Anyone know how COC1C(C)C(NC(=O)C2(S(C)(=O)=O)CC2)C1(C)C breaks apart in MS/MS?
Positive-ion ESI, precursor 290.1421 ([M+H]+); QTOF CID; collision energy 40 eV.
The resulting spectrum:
67.0553 26
69.0333 8
78.9841 5
85.0300 6
93.0702 13
95.0858 72
108.0806 3
111.1047 7
136.0750 5
147.0117 100
149.0149 4
164.1051 4
Collision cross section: 165.5
